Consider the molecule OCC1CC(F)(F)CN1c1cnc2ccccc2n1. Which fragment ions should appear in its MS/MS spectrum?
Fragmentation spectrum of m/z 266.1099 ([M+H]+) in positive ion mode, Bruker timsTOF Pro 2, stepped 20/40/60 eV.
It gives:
+++, >30%: m/z 129.045,266.111
++, 5-30%: m/z 102.034,130.043,202.078,208.087,228.094,248.100
+, <5%: m/z 75.024,81.034,131.058,143.061,158.072,170.072,181.076,182.072,246.104
